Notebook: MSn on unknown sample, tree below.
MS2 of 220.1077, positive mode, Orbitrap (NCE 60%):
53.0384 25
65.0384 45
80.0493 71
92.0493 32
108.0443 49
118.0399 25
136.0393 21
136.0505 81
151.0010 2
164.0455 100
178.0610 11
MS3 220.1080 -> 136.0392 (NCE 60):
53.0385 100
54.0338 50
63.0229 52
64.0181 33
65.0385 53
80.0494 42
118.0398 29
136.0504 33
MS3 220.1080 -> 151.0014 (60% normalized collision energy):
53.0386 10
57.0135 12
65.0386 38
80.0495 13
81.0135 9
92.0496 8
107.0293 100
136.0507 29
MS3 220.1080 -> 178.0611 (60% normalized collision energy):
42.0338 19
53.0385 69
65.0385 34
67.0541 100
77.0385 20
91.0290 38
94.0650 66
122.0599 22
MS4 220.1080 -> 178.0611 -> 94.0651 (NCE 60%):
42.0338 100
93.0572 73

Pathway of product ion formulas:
C11H14N3O2+ -(C3H6)-> C8H8N3O2+
1. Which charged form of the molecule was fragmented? [M+H]+
2. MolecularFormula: C11H13N3O2
3. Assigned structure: OC(=O)c1cnc2c(cnn2C(C)CC)c1
